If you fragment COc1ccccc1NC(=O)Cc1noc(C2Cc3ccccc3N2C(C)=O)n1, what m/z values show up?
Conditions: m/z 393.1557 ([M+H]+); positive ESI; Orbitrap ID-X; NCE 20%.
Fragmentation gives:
118.0650 = 100
124.0756 = 4
160.0755 = 36
188.0705 = 9
206.0923 = 9
216.0766 = 3
234.0871 = 47
351.1439 = 2
375.1444 = 3
393.1546 = 2
